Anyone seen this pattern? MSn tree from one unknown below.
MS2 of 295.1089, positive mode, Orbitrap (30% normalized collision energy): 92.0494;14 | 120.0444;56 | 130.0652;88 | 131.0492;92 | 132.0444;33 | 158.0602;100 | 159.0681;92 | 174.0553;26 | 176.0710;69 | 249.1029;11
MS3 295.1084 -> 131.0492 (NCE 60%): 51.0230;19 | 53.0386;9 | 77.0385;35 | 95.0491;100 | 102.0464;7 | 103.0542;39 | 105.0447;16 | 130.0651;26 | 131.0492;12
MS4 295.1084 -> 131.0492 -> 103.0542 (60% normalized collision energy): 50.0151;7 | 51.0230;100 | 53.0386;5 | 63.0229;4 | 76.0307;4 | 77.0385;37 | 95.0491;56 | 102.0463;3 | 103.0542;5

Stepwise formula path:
C17H15N2O3+ -(C8H8N2O2)-> C9H7O+ -(CO)-> C8H7+
Adduct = [M+H]+
Formula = C17H14N2O3
Name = PHCCC
Smiles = c12ccccc1C(=NO)C1CC1(C(=O)Nc1ccccc1)O2
